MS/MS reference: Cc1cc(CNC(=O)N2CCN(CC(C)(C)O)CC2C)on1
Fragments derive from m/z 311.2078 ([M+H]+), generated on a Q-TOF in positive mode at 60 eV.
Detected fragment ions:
LARGE (over 30%) at m/z 97.077 [C5H9N2+], 140.131 [C8H16N2+].
MEDIUM (5 to 30%) at m/z 112.113 [C7H14N+], 98.097 [C6H12N+], 84.082 [C5H10N+], 98.084 [C5H10N2+], 70.067 [C4H8N+], 155.155 [C9H19N2+], 96.045 [C5H6NO+], 82.066 [C5H8N+], 85.077 [C4H9N2+], 99.092 [C5H11N2+], 96.082 [C6H10N+].
SMALL (up to 5%) at m/z 84.069 [C4H8N2+], 126.127 [C8H16N+], 110.097 [C7H12N+], 81.072 [C6H9+], 68.051 [C4H6N+], 82.031 [C4H4NO+].
Ion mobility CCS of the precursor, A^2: 168.8
